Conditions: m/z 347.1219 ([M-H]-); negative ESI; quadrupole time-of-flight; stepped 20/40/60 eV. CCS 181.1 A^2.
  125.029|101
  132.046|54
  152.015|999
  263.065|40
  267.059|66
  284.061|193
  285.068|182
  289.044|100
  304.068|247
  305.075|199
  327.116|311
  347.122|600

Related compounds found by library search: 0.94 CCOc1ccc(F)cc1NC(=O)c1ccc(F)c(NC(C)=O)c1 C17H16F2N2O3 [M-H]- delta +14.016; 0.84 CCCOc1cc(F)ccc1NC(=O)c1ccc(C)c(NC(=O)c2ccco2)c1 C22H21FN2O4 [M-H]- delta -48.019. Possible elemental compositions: C19H22FO3P (+0.3 ppm), C18H18F2N2O3 (+1.8 ppm), C12H20N4O8 (+3.1 ppm), C13H27ClFO5P (+6.6 ppm), C18H21ClF4 (+6.9 ppm); 85 CHNOPSFCl formulas within 10 ppm. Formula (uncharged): C18H18F2N2O3. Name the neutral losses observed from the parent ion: FH (hydrogen fluoride) to 327.116, C3H6 (propene) to 305.075. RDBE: 10. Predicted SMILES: CC(=O)Nc1cc(C(=O)Nc2cc(F)ccc2OC(C)C)ccc1F. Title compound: 3-acetamido-4-fluoro-N-[5-fluoro-2-(propan-2-yloxy)phenyl]benzamide.
